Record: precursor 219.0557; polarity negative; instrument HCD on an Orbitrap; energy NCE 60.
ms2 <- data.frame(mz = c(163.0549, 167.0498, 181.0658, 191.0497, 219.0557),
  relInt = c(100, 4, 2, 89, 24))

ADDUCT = [M-H]-
NEUTRAL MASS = 220.0637
FORMULA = C14H8N2O
SMILES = O=C1c2ccccc2-c2n[nH]c3cccc1c23
NAME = pyrazolanthrone
